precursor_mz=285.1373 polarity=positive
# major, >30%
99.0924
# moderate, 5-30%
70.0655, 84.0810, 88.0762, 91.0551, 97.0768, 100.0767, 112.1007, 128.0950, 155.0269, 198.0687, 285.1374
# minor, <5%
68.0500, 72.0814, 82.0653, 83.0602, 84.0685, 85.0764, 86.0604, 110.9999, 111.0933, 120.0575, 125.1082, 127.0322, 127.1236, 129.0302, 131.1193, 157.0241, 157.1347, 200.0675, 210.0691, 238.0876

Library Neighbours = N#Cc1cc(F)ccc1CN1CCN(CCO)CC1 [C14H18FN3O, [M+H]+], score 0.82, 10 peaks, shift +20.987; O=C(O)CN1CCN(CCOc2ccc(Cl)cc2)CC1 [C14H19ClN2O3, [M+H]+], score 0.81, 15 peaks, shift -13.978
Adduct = [M+H]+
Neutral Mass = 284.1292
Candidate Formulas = C12H26ClO3P (-2.8 ppm), C14H21ClN2O2 (+3.1 ppm), C13H21N2O3P (+3.7 ppm), C9H22Cl2N6 (+6.1 ppm), C9H21FN4O3S (-6.4 ppm); 26 CHNOPSFCl formulas within 10 ppm
Formula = C14H21ClN2O2
Fragments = 198.0687 C10H13ClNO+; 100.0767 C5H10NO+; 99.0924 C5H11N2+; 97.0768 C5H9N2+; 91.0551 C7H7+; 88.0762 C4H10NO+; 84.0810 C5H10N+; 70.0655 C4H8N+
Groups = alcohol; tertiary amine; benzene ring; piperazine; aryl chloride
Smiles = OCCN1CCN(CCOc2ccc(Cl)cc2)CC1
Name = 2-{4-[2-(4-chlorophenoxy)ethyl]piperazin-1-yl}ethan-1-ol
Instrument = Bruker timsTOF Pro 2
Collision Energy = 40 eV
Ccs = 171.0
